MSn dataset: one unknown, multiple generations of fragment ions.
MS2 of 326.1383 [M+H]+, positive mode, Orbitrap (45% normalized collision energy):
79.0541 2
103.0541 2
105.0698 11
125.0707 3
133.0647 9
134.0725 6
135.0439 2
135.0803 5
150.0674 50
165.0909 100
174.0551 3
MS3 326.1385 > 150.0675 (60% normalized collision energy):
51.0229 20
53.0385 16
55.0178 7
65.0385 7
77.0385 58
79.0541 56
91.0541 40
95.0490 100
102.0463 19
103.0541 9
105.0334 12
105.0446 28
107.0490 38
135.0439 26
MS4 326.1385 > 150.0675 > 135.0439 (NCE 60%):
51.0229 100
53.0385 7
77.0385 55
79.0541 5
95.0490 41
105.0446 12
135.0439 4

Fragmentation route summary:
C19H20NO4+ -(C10H10NO2)-> C9H10O2+ -(CH3)-> C8H7O2+
- Give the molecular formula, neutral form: C19H19NO4
- Output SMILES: COc1ccc(CCNc2cc(=O)oc3ccccc23)cc1OC
